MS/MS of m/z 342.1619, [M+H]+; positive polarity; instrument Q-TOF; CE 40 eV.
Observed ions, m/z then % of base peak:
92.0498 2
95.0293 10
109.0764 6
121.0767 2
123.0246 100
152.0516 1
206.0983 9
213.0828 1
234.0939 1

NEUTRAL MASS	341.1540
PRECURSOR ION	C19H21FN3O2+
FRAGMENTS	206.0983 C12H13FNO+, 123.0246 C7H4FO+, 109.0764 C6H9N2+, 95.0293 C6H4F+
FORMULA	C19H20FN3O2
RDBE	11
GROUPS	amide; benzene ring; pyridine; piperidine; aryl fluoride
SMILES	Cc1cccc(NC(=O)C2CCCN(C(=O)c3cccc(F)c3)C2)n1
